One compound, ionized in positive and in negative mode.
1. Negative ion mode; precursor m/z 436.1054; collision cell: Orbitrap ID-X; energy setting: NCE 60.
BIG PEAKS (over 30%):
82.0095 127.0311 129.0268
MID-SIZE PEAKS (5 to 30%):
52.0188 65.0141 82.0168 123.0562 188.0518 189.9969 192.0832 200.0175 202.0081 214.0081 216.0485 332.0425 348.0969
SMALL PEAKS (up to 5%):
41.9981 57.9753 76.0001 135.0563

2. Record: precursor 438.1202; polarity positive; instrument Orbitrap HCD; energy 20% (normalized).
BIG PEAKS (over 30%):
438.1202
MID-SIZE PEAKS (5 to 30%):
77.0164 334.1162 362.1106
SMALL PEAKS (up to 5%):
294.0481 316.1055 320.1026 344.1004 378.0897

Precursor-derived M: 437.1127 from 436.1054 as [M-H]-; 437.1129 from 438.1202 as [M+H]+.
formula: C19H18F3N5O2S
fragments: from the [M-H]- precursor, 348.0969 C17H13F3N3O2-, 332.0425 C14H8F2N5OS-, 216.0485 C12H10NOS-, 129.0268 C5H3F2N2-, 123.0562 C6H7N2O-
name: Elenbecestat
smiles: CC1OCC2(c3cc(NC(=O)c4cnc(C(F)F)cn4)ccc3F)N=C(N)SCC12
